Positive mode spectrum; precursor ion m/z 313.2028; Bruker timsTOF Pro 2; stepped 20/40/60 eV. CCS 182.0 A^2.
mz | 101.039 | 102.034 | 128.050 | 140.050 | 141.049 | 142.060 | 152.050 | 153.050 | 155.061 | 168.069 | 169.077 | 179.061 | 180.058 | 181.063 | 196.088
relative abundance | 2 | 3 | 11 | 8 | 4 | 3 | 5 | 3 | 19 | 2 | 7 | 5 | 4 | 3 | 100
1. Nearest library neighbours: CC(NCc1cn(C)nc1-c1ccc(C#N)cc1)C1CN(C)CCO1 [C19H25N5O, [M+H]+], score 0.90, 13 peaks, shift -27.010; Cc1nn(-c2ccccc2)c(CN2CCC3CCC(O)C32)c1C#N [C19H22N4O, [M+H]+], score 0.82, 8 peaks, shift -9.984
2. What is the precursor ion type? [M+H]+
3. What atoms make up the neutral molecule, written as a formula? C18H24N4O
4. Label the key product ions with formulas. 196.088 C12H10N3+; 180.058 C11H6N3+; 179.061 C12H7N2+; 169.077 C11H9N2+; 155.061 C10H7N2+; 152.050 C11H6N+; 140.050 C10H6N+
5. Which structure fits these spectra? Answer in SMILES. Cn1cc(CNCC(O)C(C)(C)C)c(-c2ccc(C#N)cc2)n1
6. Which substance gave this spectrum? 4-(4-{[(2-hydroxy-3,3-dimethylbutyl)amino]methyl}-1-methyl-1H-pyrazol-3-yl)benzonitrile
